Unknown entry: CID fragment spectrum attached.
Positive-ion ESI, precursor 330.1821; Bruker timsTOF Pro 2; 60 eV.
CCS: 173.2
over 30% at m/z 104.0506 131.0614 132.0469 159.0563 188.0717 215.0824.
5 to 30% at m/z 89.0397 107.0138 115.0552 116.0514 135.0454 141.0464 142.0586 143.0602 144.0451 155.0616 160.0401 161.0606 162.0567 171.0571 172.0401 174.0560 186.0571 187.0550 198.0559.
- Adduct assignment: [M+H]+
- Which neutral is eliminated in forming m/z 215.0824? C6H13NO
- What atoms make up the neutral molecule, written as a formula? C18H23N3O3
- Substructure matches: tertiary amine, benzene ring, pyrazole
- Resolved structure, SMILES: CC1CN(Cc2c[nH]nc2-c2ccc3c(c2)OCCO3)CCCO1
